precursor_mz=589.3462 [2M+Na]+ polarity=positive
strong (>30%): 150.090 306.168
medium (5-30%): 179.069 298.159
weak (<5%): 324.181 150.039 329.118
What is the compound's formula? C15H25NO4. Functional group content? carboxylic acid; amide. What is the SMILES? CC(C)CC(CC(=O)O)C(=O)N1CCOCC2(CC2)C1. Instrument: Bruker timsTOF Pro 2. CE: 60 eV. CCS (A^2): 232.6.
